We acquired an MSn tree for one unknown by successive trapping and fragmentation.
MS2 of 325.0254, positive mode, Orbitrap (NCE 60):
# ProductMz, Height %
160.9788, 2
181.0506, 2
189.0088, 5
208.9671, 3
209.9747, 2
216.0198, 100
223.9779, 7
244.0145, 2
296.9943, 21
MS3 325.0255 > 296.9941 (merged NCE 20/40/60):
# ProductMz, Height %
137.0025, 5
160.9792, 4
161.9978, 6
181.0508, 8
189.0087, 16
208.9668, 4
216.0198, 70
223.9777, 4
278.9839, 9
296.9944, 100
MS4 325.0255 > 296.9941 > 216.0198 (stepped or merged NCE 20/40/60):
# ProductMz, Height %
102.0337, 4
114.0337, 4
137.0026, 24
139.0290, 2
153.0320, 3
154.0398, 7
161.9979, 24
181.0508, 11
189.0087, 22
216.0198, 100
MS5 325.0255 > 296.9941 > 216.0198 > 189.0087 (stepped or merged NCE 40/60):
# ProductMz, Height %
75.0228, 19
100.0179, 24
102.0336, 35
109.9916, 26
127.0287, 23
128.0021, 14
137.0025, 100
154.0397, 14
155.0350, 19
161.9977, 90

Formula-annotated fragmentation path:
C13H11Cl2N4O2+ -(C2H4)-> C11H7Cl2N4O2+ -(CH2ClO2)-> C10H5ClN4+ -(CHN)-> C9H4ClN3+
Adduct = [M+H]+
Formula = C13H10Cl2N4O2
Smiles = CCOC(=O)c1nn(-c2ccc(Cl)cc2Cl)c(N)c1C#N
